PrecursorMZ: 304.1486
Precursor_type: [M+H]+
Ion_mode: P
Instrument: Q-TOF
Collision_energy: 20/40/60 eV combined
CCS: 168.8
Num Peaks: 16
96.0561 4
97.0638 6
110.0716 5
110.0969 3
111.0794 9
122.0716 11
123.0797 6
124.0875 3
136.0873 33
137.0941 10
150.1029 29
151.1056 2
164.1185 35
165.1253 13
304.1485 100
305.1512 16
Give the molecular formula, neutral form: C16H21N3OS
Which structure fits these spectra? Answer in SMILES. COc1ccccc1SCc1nnc2n1CCCCCC2
